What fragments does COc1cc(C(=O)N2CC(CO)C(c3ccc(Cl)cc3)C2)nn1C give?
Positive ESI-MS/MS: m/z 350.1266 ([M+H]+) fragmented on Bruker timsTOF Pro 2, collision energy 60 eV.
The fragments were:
81.0455:2[C4H5N2+] 96.0326:6 124.0274:43 139.0509:100[C6H7N2O2+]
CCS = 184.2
